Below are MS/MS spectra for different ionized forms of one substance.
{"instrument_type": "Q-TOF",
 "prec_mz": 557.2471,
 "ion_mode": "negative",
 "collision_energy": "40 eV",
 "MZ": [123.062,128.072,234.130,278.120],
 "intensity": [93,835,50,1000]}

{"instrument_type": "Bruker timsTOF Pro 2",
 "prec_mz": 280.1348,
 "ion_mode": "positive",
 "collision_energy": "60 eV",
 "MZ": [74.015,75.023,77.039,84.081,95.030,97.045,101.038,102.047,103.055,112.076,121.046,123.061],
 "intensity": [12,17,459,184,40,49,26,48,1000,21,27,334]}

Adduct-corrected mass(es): 279.1272 from 557.2471 as [2M-H]-, 279.1275 from 280.1348 as [M+H]+.
Q: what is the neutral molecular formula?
C15H18FNO3
Fragment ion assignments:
from the [2M-H]- precursor, 278.120 C15H17FNO3-, 234.130 C14H17FNO-, 128.072 C6H10NO2-, 123.062 C8H8F-
In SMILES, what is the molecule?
C1(C(=O)O)CCCN(C(=O)C(C)c2cccc(F)c2)C1
